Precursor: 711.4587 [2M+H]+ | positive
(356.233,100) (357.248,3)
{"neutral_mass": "355.2260", "formula": "C21H29N3O2", "rdbe": "9", "instrument": "Bruker timsTOF Pro 2", "collision_energy": "20 eV", "ccs": "280.1"}
